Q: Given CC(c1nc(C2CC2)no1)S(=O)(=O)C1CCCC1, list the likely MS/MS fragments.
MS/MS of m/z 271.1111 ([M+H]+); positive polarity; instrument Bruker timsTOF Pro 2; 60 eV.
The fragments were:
| m/z | rel. int. | ion |
|---|---|---|
| 81.0452 | 100 | C4H5N2+ |
| 83.0608 | 100 | C4H7N2+ |
| 68.0500 | 80 |  |
| 138.0794 | 70 | C7H10N2O+ |
| 69.0702 | 37 | C5H9+ |
| 82.0530 | 24 | C4H6N2+ |
| 137.0712 | 20 | C7H9N2O+ |
| 109.0770 | 18 | C6H9N2+ |
| 82.0655 | 14 |  |
| 94.0658 | 9 |  |
| 67.0547 | 8 | C5H7+ |
| 78.0341 | 8 |  |
CCS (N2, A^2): 160.3
